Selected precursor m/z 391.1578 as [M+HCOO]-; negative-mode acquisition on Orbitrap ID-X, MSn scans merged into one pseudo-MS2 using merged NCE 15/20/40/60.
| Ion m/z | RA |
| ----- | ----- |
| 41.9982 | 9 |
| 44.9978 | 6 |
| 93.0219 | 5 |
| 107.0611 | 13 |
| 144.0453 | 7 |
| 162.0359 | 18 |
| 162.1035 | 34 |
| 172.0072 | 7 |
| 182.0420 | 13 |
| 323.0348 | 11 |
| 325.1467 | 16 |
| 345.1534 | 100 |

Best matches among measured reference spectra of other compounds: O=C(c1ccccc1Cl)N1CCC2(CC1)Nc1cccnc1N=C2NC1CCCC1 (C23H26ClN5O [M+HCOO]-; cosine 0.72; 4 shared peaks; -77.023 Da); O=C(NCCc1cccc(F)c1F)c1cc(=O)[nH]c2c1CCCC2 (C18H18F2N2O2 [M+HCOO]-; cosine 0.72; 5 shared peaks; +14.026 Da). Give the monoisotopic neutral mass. 346.1605. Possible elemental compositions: C15H27ClN4OS (+0.5 ppm), C11H17F3N10 (+1.8 ppm), C18H20F2N4O (-2.7 ppm), C20H24ClFN2 (-4.6 ppm); 29 CHNOPSFCl formulas within 5 ppm. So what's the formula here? C18H20F2N4O. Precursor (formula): C19H21F2N4O3-. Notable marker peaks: 41.9982 = cyanate. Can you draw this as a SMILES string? O=C(NC(c1ccccc1)C(F)F)N1CCn2nc(C3CC3)cc2C1.
